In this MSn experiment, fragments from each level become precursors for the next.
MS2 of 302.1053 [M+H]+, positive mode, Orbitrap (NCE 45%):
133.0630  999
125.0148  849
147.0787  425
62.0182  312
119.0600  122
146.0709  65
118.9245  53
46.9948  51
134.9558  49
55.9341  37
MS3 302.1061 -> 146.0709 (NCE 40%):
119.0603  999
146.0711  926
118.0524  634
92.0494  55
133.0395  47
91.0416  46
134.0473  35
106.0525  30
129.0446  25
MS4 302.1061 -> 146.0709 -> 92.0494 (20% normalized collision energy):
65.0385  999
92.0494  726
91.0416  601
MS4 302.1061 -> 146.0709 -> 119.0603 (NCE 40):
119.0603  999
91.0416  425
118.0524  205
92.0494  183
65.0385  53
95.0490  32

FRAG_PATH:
C16H17ClN3O+ -(C8H9ClO)-> C8H8N3+ -(C2H2N2)-> C6H6N+
C16H17ClN3O+ -(C8H9ClO)-> C8H8N3+ -(CHN)-> C7H7N2+
FORMULA	C16H16ClN3O
SMILES	OCCNc1nc2ccccc2n1Cc1cccc(Cl)c1
